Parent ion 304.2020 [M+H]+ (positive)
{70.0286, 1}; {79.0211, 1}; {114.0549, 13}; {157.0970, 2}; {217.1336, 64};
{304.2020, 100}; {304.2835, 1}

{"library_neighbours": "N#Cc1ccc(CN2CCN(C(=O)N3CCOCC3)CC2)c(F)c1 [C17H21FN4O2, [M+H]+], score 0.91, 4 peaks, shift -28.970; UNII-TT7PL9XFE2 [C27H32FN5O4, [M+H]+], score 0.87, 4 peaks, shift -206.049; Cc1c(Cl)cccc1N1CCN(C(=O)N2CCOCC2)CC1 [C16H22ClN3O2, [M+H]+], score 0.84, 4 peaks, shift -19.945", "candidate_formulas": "C17H25N3O2 (+0.2 ppm), C10H25N9S (-2.1 ppm), C12H26ClN7 (+3.0 ppm), C14H26FN3O3 (-3.6 ppm), C12H25F4N3O (+4.4 ppm)", "formula": "C17H25N3O2", "name": "(4-(2,4-dimethylphenyl)piperazin-1-yl)(morpholino)methanone", "smiles": "Cc1ccc(N2CCN(C(=O)N3CCOCC3)CC2)c(C)c1", "instrument": "Orbitrap ID-X", "collision_energy": "20% (normalized)"}
